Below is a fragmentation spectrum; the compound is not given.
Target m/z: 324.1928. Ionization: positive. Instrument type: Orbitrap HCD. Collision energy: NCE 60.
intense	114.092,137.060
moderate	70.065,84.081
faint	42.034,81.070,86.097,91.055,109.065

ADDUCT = [M+H]+
FORMULA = C16H25N3O4
NAME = 2-[2-methoxy-6-({[2-(morpholin-4-yl)ethyl]amino}methyl)phenoxy]acetamide
SMILES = COc1cccc(CNCCN2CCOCC2)c1OCC(N)=O
